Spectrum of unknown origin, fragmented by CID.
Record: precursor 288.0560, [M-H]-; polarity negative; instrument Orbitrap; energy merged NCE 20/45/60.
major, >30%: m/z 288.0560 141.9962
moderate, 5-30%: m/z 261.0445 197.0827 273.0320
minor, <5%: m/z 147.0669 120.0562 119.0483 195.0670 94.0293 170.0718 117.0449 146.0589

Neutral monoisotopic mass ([M-H]-): 288.0560 + 1.0073 = 289.0633 Da
How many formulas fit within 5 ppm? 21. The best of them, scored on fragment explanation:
C12H11N5O2S -0.2 ppm, 98%
C7H12ClN9S +2.7 ppm, 36%
C9H12FN5O3S -4.2 ppm, 85%
C11H15NO6S +4.4 ppm, 47%
Most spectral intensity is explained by C12H11N5O2S; it sits at -0.2 ppm with RDBE 10.
Diagnostic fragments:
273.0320 C11H7N5O2S-, loss of a methyl radical (CH3)
147.0669 C7H7N4-, loss of C5H3NO2S
141.9962 C5H4NO2S-, loss of C7H6N4
120.0562 C6H6N3-, loss of C6H4N2O2S
Putative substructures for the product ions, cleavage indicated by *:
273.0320 *c1cnn2cc(NS(=O)(=O)c3cccnc3)cnc12
147.0669 *Nc1cnc2c(C)cnn2c1
141.9962 *S(=O)(=O)c1cccnc1
120.0562 *c1cnc2c(*)cnn2c1
The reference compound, Cc1cnn2cc(NS(=O)(=O)c3cccnc3)cnc12, has the formula C12H11N5O2S.
